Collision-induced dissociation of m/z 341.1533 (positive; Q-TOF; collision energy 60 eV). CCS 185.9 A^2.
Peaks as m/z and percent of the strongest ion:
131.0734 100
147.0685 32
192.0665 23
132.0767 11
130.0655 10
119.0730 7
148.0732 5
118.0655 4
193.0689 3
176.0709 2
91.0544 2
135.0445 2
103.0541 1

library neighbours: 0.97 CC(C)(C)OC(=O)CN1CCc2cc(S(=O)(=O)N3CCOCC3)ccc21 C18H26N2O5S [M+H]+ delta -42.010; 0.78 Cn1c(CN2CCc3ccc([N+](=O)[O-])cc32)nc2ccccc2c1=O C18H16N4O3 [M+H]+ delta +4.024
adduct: [M+H]+
formula: C16H24N2O4S
fragments: 147.0685 C9H9NO+; 131.0734 C9H9N+; 130.0655 C9H8N+
diagnostic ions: 91.0544 = benzyl/tropylium
smiles: CN(C)S(=O)(=O)c1ccc2c(c1)CCN2CC(=O)OC(C)(C)C
